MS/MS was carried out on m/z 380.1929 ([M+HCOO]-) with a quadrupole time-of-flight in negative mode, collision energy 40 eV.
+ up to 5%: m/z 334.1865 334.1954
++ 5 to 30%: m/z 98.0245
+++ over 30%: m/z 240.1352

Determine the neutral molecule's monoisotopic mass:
335.1957
Which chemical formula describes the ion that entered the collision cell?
C17H26N5O5-
Assigned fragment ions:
334.1865 C16H24N5O3-, 240.1352 C11H18N3O3-, 98.0245 C4H4NO2-
m/z 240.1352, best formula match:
C11H18N3O3-
Which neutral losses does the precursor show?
CH2O2 (formic acid from the adduct) to 334.1865
Neutral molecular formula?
C16H25N5O3
Sum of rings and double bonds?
7
What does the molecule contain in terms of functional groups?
amide, lactam, tertiary amine, morpholine, pyrazole
2D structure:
Cc1n[nH]cc1CNC(=O)C1CC(=O)N(CCN2CCOCC2)C1
